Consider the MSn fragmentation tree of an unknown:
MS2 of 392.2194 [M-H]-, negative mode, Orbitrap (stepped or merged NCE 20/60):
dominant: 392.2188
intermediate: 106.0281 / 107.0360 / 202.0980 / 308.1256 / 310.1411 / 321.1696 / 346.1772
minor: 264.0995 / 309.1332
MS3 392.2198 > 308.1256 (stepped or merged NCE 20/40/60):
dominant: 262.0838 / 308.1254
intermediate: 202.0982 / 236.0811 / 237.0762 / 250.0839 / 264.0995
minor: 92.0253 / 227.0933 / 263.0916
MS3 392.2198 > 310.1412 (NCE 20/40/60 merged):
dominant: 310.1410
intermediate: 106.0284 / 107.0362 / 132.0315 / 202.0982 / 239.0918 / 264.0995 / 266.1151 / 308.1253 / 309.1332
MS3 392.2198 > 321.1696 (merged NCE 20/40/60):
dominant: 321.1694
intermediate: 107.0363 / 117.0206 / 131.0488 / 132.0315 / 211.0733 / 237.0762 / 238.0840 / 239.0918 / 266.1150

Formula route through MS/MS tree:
C21H26N7O- -(C6H12)-> C15H14N7O-
C21H26N7O- -(C6H10)-> C15H16N7O-
formula: C21H27N7O
class: Organoheterocyclic compounds > Oxazinanes > Morpholines
smiles: c1nc2nc(Nc3ccc(N4CCOCC4)cc3)nc(NC3CCCCC3)c2[nH]1
name: Reversine
